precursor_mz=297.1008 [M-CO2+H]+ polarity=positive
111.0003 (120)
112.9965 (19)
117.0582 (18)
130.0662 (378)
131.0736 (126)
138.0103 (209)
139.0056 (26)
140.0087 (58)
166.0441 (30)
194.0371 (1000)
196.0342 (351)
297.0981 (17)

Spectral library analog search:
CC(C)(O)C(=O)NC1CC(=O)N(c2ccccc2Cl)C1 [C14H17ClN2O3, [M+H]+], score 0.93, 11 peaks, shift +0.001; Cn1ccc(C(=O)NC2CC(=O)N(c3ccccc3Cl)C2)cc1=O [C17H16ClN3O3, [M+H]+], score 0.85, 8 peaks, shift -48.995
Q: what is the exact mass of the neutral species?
340.0826
Deduce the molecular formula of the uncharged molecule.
C15H17ClN2O5
Assigned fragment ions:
194.0371 C10H9ClNO+; 138.0103 C7H5ClN+; 131.0736 C9H9N+; 130.0662 C9H8N+; 111.0003 C6H4Cl+
Note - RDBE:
8
Annotation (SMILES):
COC(C)(C(=O)O)C(=O)NC1CC(=O)N(c2ccccc2Cl)C1
Instrument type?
Bruker timsTOF Pro 2
Which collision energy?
20/40/60 eV combined
Collision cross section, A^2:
163.7
